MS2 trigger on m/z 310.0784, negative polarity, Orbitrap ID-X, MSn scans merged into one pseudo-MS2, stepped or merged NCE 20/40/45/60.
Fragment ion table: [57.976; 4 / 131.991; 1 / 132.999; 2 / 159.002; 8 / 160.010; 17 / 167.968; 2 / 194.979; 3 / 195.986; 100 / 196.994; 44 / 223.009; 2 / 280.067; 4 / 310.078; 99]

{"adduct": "[M-H]-", "neutral_mass": "311.0859", "candidate_formulas": "C13H18N3O2PS (-0.2 ppm), C14H18ClN3OS (-0.8 ppm), C7H17F4N5S2 (-1.5 ppm); 26 CHNOPSFCl formulas within 5 ppm", "formula": "C14H18ClN3OS", "fragments": "196.994 C8H6ClN2S-, 160.010 C8H4N2S-, 159.002 C8H3N2S-", "smiles": "Cc1cc(Cl)cc2sc(NCCN3CCOCC3)nc12"}
